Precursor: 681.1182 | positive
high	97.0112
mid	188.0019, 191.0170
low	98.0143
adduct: [2M+H]+
formula: C14H16N2O4S2
groups: amide, sulfonamide, furan, thiophene
smiles: CNS(=O)(=O)c1cc(C(=O)N(Cc2ccsc2)C2CC2)co1
instrument: Bruker timsTOF Pro 2
collision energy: 60 eV
ccs: 241.6
